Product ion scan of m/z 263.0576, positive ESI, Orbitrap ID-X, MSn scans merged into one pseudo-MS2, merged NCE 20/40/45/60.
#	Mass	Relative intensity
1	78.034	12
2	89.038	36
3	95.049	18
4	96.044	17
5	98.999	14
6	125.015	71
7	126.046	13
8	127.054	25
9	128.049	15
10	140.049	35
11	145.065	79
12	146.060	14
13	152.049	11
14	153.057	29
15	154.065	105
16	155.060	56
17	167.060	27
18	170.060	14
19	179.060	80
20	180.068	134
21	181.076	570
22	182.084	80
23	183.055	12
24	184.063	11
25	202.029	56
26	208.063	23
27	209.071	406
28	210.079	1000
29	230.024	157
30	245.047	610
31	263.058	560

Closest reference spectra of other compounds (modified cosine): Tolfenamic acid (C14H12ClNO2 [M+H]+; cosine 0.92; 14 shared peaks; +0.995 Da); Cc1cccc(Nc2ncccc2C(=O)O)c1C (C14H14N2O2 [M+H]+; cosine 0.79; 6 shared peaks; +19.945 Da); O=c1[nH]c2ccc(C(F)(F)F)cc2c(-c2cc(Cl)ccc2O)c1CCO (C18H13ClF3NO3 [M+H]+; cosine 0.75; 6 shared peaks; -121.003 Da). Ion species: [M+H]+. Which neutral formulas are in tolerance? C7H12F2O8 (+1.1 ppm), C11H15FO2S2 (+2.2 ppm), C13H11ClN2O2 (-2.2 ppm), C5H13Cl2FN6O (-3.3 ppm); 18 CHNOPSFCl formulas within 5 ppm. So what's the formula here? C13H11ClN2O2. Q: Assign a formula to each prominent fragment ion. 245.047 C13H10ClN2O+; 230.024 C12H7ClN2O+; 210.079 C13H10N2O+; 209.071 C13H9N2O+; 182.084 C12H10N2+; 181.076 C12H9N2+; 180.068 C12H8N2+; 179.060 C12H7N2+. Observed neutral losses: H2O (water) to 245.047. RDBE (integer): 9. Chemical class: Organoheterocyclic compounds > Pyridines and derivatives > Pyridinecarboxylic acids and derivatives. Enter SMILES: Cc1c(Cl)cccc1Nc1ncccc1C(=O)O. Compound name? Clonixin.
